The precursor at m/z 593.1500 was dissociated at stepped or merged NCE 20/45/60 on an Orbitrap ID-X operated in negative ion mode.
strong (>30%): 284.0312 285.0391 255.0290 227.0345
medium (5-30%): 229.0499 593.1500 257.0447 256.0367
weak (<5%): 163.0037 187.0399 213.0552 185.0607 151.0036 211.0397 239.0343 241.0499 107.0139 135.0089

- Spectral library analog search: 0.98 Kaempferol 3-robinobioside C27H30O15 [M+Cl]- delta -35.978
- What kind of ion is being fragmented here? [M-H]-
- Proposed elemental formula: C27H30O15
- Fragment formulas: 285.0391 C15H9O6-, 284.0312 C15H8O6-, 257.0447 C14H9O5-, 256.0367 C14H8O5-, 255.0290 C14H7O5-
- Diagnostic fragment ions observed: 151.0036 = flavonoid A-ring RDA ion (1,3A-)
- What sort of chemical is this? Flavonoid glycosides
- Proposed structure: CC1OC(OC2C(O)C(CO)OC(Oc3c(-c4ccc(O)cc4)oc4cc(O)cc(O)c4c3=O)C2O)C(O)C(O)C1O
- Annotated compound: 3''-O-L-Rhamnopyranosylastragalin
